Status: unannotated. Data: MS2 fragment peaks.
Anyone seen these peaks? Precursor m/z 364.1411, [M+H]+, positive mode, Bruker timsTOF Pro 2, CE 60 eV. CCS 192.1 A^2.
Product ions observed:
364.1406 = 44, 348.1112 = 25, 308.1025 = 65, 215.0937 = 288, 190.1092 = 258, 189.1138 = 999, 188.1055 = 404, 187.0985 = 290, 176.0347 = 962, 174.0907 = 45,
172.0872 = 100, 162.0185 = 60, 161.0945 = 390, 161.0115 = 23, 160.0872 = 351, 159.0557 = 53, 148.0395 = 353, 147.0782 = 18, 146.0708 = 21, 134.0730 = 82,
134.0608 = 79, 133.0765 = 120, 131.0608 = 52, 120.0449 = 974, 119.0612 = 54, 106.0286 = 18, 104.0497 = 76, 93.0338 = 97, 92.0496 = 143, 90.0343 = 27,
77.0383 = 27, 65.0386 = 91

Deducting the [M+H]+ adduct from the precursor gives 364.1411 - 1.0073 = 363.1338 Da.
Tolerance 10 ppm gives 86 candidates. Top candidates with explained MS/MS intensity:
C16H18FN5O4 -1.3 ppm, 100%
C19H17N5O3 +1.9 ppm, 100%
C17H22N3O4P -2.7 ppm, 99%
C14H18ClN9O +4.2 ppm, 100%
Equal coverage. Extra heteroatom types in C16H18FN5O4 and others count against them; C19H17N5O3 stands (+1.9 ppm, RDBE 14).
Working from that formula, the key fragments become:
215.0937 C11H11N4O+, loss of C8H7NO2
189.1138 C10H13N4+, loss of C9H5NO3
187.0985 C10H11N4+, loss of C9H7NO3
176.0347 C9H6NO3+, loss of C10H12N4
160.0872 C9H10N3+, loss of C10H8N2O3
148.0395 C8H6NO2+, loss of C11H12N4O
120.0449 C7H6NO+, loss of C12H12N4O2
Annotation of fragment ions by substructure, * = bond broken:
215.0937 *C(=O)Nc1cccc(-c2nnc(C)n2C)c1
189.1138 *Nc1cccc(-c2nnc(C)n2C)c1
187.0985 *Nc1cccc(-c2nnc(C)n2C)c1
176.0347 *C(=O)c1cccc2c1oc(=O)n2C
Candidate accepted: Cc1nnc(-c2cccc(NC(=O)c3cccc4c3oc(=O)n4C)c2)n1C, C19H17N5O3.
